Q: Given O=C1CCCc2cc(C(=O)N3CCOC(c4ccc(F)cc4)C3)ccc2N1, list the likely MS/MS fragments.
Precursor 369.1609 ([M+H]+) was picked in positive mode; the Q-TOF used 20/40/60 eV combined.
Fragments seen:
115.055	6	C9H7+
116.063	10
132.081	6
144.058	6
160.076	9
188.071	100
282.130	9	C18H17FNO+
369.161	46	C21H22FN2O3+
Ion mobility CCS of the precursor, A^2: 286.3
